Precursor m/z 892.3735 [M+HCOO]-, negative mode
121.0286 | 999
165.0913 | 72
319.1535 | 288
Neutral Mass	847.3779
Formula	C46H57NO14
Name	Taxol C
Smiles	CCCCCC(=O)NC(c1ccccc1)C(O)C(=O)OC1CC2(O)C(OC(=O)c3ccccc3)C3C4(OC(C)=O)COC4CC(O)C3(C)C(=O)C(OC(C)=O)C(=C1C)C2(C)C
Main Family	Taxaceae
Instrument	Orbitrap ID-X
Collision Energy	60% (normalized)
